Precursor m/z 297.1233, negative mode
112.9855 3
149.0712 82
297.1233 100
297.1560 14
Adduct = [M-H]-
Neutral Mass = 298.1317
Formula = C17H18N2O3
Smiles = CC(=O)Nc1ccc(NC(=O)COCc2ccccc2)cc1
Instrument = Orbitrap ID-X
Collision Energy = NCE 20%
